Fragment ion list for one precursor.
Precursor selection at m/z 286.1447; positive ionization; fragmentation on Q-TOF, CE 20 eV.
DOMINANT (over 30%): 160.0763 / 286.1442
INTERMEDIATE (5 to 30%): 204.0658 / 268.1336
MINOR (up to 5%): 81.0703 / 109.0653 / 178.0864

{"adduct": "[M+H]+", "formula": "C17H19NO3", "smiles": "O=C(O)c1cccc2c1CN(C(=O)C1CC=CCC1)CC2", "name": "2-(cyclohex-3-ene-1-carbonyl)-1,2,3,4-tetrahydroisoquinoline-8-carboxylic acid"}
